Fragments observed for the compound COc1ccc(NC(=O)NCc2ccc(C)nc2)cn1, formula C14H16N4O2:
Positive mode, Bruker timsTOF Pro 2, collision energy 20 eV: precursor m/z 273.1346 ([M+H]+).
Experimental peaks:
strong (>30%): 273.135 151.051 149.071
medium (5-30%): 123.092 125.071
weak (<5%): 106.065
CCS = 170.7
